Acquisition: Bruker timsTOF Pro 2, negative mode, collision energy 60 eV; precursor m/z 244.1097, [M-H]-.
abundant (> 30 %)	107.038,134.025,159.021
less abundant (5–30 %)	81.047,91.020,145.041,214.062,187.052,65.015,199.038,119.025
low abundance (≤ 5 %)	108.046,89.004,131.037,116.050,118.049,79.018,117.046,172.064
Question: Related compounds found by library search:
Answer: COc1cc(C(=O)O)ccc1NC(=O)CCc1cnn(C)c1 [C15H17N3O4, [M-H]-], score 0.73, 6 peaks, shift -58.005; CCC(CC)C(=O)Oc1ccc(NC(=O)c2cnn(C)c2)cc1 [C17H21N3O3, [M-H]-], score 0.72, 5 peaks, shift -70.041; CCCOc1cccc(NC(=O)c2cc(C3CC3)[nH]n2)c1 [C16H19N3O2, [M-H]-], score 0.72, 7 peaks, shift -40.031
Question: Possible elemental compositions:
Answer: C13H15N3O2 (+2.2 ppm), C11H20NO3P (-4.5 ppm), C10H19ClF3N (+4.8 ppm), C8H16ClN7 (+5.7 ppm); 10 CHNOPSFCl formulas within 10 ppm
Question: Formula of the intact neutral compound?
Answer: C13H15N3O2
Question: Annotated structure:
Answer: c1cc(NC(=O)c2cc(C)n[nH]2)cc(OCC)c1
